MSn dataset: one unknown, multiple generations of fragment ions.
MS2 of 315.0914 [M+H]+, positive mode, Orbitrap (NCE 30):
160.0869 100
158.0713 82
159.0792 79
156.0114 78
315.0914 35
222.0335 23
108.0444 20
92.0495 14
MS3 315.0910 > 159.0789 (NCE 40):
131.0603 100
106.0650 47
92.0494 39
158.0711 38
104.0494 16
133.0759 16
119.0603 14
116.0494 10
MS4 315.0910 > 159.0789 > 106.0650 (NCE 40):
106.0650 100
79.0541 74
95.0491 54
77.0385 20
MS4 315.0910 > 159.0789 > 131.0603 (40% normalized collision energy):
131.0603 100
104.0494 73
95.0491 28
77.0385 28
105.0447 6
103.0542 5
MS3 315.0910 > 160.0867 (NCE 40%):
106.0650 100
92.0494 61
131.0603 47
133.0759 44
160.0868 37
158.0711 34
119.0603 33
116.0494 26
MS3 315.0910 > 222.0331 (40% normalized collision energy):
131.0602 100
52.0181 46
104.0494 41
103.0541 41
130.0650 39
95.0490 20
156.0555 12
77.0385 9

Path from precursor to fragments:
C15H15N4O2S+ -(C6H6NO2S)-> C9H9N3+ -(CH2N)-> C8H7N2+
C15H15N4O2S+ -(C6H5NO2S)-> C9H10N3+
C15H15N4O2S+ -(C6H7N)-> C9H8N3O2S+
Give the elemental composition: C15H14N4O2S
Structure, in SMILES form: Nc1ccc(S(=O)(=O)Nc2ccnn2-c2ccccc2)cc1
Give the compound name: sulfaphenazole
